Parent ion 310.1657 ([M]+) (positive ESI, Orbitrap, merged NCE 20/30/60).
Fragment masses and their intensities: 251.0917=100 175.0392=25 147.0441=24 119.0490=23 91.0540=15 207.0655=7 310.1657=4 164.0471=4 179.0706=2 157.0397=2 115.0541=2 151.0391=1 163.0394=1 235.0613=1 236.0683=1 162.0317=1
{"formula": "C16H24NO5+", "fragments": "251.0917 C13H15O5+, 207.0655 C11H11O4+, 175.0392 C10H7O3+, 164.0471 C9H8O3+, 147.0441 C9H7O2+, 119.0490 C8H7O+, 91.0540 C7H7+", "groups": "ester; phenol; methoxy; quaternary ammonium; benzene ring", "smiles": "COc1cc(C=CC(=O)OCC[N+](C)(C)C)cc(OC)c1O", "name": "sinapine iodide"}
